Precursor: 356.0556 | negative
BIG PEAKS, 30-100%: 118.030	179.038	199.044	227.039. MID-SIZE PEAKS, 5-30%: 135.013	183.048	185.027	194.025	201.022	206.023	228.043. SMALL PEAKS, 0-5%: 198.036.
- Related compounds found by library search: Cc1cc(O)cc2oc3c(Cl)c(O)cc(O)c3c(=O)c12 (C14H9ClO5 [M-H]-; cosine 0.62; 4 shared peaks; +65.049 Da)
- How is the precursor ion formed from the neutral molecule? [M-H]-
- Formulas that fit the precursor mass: C16H11F4NO4 (+1.3 ppm), C21H11NO5 (-2.4 ppm), C8H18F3N3O5S2 (-3.1 ppm), C22H9F2NO2 (+7.7 ppm); 122 CHNOPSFCl formulas within 10 ppm
- Neutral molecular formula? C16H11F4NO4
- Annotate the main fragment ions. 227.039 C13H6FNO2-; 194.025 C9H5FNO3-; 135.013 C7H2FNO-; 118.030 C7H4NO-
- What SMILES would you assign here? c1ccc(C(=O)Nc2cc(C(=O)OC)c(F)cc2F)c(OC(F)F)c1
- Instrument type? Bruker timsTOF Pro 2
- Energy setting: 60 eV
- CCS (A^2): 175.1
